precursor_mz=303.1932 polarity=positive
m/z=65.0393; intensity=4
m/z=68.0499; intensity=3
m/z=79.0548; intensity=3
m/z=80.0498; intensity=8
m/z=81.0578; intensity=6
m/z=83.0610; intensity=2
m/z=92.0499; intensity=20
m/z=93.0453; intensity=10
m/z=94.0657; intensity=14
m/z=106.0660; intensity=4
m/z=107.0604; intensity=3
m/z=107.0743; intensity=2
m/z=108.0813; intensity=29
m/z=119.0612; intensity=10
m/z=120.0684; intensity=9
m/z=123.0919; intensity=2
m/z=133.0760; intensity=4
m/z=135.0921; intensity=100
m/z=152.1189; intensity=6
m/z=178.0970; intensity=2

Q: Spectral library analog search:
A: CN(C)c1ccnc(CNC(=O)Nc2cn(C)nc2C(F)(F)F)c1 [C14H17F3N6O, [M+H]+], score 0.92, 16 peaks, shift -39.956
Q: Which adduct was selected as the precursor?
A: [M+H]+
Q: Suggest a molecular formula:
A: C15H22N6O
Q: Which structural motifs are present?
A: urea, pyridine, pyrazole
Q: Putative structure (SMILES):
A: CCc1nn(C)cc1NC(=O)NCc1cc(N(C)C)ccn1
Q: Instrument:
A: Bruker timsTOF Pro 2
Q: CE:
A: 60 eV
Q: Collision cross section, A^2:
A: 178.7
